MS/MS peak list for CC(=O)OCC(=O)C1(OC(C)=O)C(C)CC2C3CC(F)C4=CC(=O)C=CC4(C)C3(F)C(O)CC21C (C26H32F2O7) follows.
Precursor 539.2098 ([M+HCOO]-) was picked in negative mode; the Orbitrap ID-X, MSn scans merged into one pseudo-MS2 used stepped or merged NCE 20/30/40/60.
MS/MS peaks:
|Mass|rel. int.|ion|
|---|---|---|
|44.998|100|CHO2-|
|59.013|65|C2H3O2-|
|189.092|6|C12H13O2-|
|239.107|4|C16H15O2-|
|349.179|31||
|351.159|7|C22H23O4-|
|356.142|5||
|357.149|9||
|369.185|4||
|371.165|29||
|391.171|10||
|413.176|19||
|433.182|8||
|473.198|4|C26H30FO7-|
|493.204|4|C26H31F2O7-|
|539.208|5||
